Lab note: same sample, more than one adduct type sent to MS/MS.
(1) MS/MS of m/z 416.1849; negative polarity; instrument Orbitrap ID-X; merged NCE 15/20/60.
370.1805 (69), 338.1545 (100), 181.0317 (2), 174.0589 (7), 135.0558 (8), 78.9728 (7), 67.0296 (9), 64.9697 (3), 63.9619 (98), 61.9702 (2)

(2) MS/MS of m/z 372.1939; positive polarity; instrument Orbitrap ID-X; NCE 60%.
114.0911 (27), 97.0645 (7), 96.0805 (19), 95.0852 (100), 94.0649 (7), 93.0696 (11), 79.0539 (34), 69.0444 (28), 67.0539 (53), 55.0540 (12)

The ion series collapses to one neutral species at 371.1867 from 416.1849 as [M+HCOO]-; 371.1866 from 372.1939 as [M+H]+.
FORMULA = C17H29N3O4S
FRAGMENTS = from the [M+H]+ precursor, 114.0911 C6H12NO+; 95.0852 C7H11+; 79.0539 C6H7+; 69.0444 C3H5N2+; 67.0539 C5H7+
SMILES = COC1(CS(=O)(=O)NC2CC(Cn3cccn3)CC2O)CCCCC1
